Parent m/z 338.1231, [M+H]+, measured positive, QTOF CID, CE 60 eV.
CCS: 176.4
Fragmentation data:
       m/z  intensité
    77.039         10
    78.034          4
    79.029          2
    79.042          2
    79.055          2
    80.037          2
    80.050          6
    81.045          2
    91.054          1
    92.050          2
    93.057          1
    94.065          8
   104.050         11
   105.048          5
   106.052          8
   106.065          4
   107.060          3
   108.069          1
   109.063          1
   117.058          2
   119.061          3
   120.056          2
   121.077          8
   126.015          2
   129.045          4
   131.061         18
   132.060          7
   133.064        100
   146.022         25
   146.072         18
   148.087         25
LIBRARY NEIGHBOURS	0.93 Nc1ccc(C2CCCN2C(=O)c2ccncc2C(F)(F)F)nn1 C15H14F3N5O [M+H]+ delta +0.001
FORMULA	C15H14F3N5O
FRAGMENTS	148.087 C8H10N3+; 146.022 C6H3F3N+; 131.061 C8H7N2+
RDBE	10
SMILES	C1CC(c2ccc(N)nn2)N(C(=O)c2ccc(C(F)(F)F)cn2)C1
